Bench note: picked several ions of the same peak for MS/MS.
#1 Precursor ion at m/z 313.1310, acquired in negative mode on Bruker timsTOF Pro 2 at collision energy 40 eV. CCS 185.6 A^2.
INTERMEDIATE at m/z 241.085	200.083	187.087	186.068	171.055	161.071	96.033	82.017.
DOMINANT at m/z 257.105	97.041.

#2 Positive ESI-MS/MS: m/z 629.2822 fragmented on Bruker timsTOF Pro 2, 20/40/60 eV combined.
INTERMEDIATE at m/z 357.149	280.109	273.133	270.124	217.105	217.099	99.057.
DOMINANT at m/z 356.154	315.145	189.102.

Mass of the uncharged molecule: 314.1383 from 313.1310 as [M-H]-; 314.1375 from 629.2822 as [2M+H]+.
1. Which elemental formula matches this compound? C16H18N4O3
2. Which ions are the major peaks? from the [M-H]- precursor, 257.105 C13H13N4O2-, 200.083 C11H10N3O-, 187.087 C11H11N2O-, 171.055 C10H7N2O-, 97.041 C4H5N2O-
3. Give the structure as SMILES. C1(=O)CCc2ccc(NC(C)C(=O)Nc3cc(C)on3)cc2N1
